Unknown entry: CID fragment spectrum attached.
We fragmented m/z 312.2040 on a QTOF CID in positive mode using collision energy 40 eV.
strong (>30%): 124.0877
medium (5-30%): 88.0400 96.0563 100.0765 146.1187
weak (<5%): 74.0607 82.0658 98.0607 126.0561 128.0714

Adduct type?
[M+H]+
Which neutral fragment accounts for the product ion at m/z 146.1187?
C7H10N4O
What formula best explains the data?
C14H25N5O3
SMILES:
CCOCC1CN(C(=O)NCc2nn(CC)nc2C)CCO1
